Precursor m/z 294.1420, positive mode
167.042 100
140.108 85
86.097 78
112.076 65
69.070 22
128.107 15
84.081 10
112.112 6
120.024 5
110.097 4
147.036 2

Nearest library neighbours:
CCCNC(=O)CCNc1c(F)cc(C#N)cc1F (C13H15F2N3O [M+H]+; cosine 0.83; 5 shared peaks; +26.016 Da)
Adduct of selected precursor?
[M+H]+
Formula:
C15H17F2N3O
What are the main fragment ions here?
167.042 C8H5F2N2+, 140.108 C8H14NO+, 128.107 C7H14NO+, 112.112 C7H14N+, 112.076 C6H10NO+, 86.097 C5H12N+, 84.081 C5H10N+, 69.070 C5H9+
How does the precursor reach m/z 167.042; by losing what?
C7H13NO
Any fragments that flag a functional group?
84.081 = tetrahydropyridinium (piperidine type)
Groups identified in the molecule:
amide; aniline nitrogen; nitrile; benzene ring; piperidine; aryl fluoride
Structure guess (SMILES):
c1(C#N)cc(F)c(NCCC(=O)N2CCCCC2)c(F)c1
MS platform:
Bruker timsTOF Pro 2
Energy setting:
40 eV
CCS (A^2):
169.6
